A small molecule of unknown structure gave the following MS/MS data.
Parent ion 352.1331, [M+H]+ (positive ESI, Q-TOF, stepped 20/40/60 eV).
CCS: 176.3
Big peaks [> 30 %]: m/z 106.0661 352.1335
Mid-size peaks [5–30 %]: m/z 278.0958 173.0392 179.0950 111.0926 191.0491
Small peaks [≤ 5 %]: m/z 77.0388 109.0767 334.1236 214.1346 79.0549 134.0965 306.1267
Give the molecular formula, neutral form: C16H21N3O4S
Top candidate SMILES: CCn1cc(S(=O)(=O)Nc2ccc(CC(C)C(=O)O)cc2)nc1C
